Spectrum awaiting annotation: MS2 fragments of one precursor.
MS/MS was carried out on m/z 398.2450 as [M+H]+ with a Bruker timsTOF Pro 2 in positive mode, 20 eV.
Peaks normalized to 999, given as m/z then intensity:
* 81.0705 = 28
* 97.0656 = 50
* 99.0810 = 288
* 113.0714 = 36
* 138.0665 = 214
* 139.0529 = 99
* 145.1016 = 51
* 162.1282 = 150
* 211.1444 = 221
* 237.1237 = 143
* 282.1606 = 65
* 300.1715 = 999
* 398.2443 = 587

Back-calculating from [M+H]+, 398.2450 - 1.0073 yields a neutral mass of 397.2377 Da.
My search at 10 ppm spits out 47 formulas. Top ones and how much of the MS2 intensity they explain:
C21H36NO4P -1.2 ppm, 98%
C16H31N9OS +1.2 ppm, 97%
C23H31N3O3 +3.0 ppm, 100%
C16H28FN9O2 +6.9 ppm, 96%
Candidate C23H31N3O3 preferred (+3.0 ppm, RDBE 10); candidates such as C21H36NO4P achieve the same coverage only with more heteroatom kinds.
The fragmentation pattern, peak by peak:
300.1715 C17H22N3O2+, loss of C6H10O
282.1606 C17H20N3O+, loss of C6H12O2
237.1237 C12H17N2O3+, loss of C11H15N
211.1444 C11H19N2O2+, loss of C12H13NO
162.1282 C11H16N+, loss of C12H16N2O3
138.0665 C6H8N3O+, loss of C17H24O2
99.0810 C6H11O+, loss of C17H21N3O2
Each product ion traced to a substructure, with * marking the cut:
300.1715 *Oc1c(C(=O)NCC2CC(c3ccccc3)C2)c(C)nn1C
282.1606 *c1c(C(=O)NCC2CC(c3ccccc3)C2)c(C)nn1C
237.1237 *C(=O)c1c(C)nn(C)c1OCC1CCCCO1
211.1444 *c1c(C)nn(C)c1OCC1CCCCO1
Spectrum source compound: Cc1nn(C)c(OCC2CCCCO2)c1C(=O)NCC1CC(c2ccccc2)C1, C23H31N3O3.
